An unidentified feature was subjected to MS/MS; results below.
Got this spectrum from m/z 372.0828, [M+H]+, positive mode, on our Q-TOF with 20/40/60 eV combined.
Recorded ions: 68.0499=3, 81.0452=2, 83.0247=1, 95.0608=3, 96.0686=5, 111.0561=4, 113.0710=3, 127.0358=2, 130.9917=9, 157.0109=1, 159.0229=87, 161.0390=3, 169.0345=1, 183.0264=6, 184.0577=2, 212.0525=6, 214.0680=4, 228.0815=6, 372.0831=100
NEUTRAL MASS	371.0751
PRECURSOR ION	C15H16F2N3O4S+
FORMULA	C15H15F2N3O4S
SMILES	CCn1cc(S(=O)(=O)N2CC3Oc4c(F)ccc(F)c4OC3C2)cn1
